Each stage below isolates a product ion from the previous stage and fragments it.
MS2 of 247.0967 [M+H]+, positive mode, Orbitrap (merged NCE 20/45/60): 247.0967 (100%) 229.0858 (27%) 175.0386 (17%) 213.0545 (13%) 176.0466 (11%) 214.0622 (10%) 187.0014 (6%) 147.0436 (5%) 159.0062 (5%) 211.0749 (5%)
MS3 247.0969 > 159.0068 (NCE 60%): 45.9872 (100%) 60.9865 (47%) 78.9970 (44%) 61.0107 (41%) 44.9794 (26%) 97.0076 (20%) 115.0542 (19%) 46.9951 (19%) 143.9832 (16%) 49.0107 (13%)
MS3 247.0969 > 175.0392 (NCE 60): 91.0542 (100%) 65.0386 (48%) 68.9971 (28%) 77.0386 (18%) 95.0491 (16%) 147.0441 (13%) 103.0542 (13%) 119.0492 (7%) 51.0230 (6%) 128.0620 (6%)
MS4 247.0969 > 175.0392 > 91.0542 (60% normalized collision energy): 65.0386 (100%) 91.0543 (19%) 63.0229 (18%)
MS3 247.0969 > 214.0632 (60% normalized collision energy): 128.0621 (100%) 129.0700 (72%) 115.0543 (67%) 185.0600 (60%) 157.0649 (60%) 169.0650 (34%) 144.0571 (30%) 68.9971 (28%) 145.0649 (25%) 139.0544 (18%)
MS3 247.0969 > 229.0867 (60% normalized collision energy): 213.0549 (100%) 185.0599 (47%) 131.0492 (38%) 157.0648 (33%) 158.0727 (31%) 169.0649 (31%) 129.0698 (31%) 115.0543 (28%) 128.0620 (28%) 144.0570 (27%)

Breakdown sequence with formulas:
C14H15O4+ -(C5H12O)-> C9H3O3+
C14H15O4+ -(C4H8O)-> C10H7O3+
C14H15O4+ -(CH5O)-> C13H10O3+
C14H15O4+ -(H2O)-> C14H13O3+
Elemental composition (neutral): C14H14O4
Putative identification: Decursinol, (-)-
Report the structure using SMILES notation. c12ccc(=O)oc1cc1c(c2)CC(O)C(C)(C)O1
